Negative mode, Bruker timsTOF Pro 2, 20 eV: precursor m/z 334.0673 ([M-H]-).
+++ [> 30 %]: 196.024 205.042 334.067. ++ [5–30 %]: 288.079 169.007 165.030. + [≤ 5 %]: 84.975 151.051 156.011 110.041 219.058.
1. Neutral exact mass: 335.0740
2. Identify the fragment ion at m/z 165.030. C7H5N2O3-
3. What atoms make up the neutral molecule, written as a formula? C15H14FN3O3S
4. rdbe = 10
5. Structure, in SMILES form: Cc1cc(C(=O)N2CSCC2C(=O)Nc2cccc(F)c2)on1
